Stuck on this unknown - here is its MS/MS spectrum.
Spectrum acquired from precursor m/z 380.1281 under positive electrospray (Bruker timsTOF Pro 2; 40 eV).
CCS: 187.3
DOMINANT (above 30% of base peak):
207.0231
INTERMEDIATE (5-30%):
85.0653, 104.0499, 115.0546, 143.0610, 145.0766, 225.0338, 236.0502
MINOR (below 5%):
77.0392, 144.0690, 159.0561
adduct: [M+H]+
neutral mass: 379.1202
precursor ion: C17H22N3O5S+
fragments: 236.0502 C10H10N3O2S+; 145.0766 C9H9N2+; 143.0610 C9H7N2+; 104.0499 C7H6N+; 85.0653 C5H9O+
formula: C17H21N3O5S
rdbe: 9
groups: carboxylic acid, sulfonamide, benzene ring, pyrazole
smiles: O=C(O)CCN(C1CCOCC1)S(=O)(=O)c1cnn(-c2ccccc2)c1
